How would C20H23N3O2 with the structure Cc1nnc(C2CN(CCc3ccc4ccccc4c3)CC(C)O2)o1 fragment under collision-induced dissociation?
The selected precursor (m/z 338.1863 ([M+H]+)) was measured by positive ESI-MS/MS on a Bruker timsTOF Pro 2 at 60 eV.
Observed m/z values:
[
77.0389, 12 "C6H5+"
84.0807, 5 "C5H10N+"
111.0560, 7 "C5H7N2O+"
112.0759, 25 "C6H10NO+"
115.0547, 42
127.0549, 49 "C10H7+"
128.0623, 39 "C10H8+"
129.0704, 47 "C10H9+"
152.0629, 15 "C12H8+"
153.0707, 91 "C12H9+"
154.0777, 55 "C12H10+"
155.0863, 100 "C12H11+"
]
CCS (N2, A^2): 185.8
